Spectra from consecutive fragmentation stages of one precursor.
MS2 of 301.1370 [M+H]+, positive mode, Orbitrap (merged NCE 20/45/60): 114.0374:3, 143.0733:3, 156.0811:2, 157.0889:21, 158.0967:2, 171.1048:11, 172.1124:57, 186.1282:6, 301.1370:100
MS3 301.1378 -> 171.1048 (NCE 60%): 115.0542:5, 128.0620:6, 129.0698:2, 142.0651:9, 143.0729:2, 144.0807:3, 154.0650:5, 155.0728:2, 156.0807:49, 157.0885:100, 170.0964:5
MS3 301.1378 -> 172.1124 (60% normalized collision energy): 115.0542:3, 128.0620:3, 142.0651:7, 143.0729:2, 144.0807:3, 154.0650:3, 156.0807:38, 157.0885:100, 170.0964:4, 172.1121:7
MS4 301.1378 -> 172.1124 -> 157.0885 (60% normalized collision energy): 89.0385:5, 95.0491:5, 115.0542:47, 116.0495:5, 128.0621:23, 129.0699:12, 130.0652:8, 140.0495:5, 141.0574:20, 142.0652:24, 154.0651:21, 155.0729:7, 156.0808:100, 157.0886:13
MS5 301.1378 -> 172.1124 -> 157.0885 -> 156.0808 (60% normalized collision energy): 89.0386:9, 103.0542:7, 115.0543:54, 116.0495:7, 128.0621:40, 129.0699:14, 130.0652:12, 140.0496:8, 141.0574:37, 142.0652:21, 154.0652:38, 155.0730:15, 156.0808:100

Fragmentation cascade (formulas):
C17H21N2OS+ -(C5H8NOS)-> C12H13N+
C17H21N2OS+ -(C5H7NOS)-> C12H14N+ -(CH3)-> C11H11N+ -(H)-> C11H10N+
Q: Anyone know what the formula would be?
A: C17H20N2OS
Q: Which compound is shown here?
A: 6-ETHYL-2-METHYL-4-(THIOMORPHOLINE-4-CARBONYL)QUINOLINE
Q: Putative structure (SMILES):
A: CCc1ccc2nc(C)cc(C(=O)N3CCSCC3)c2c1
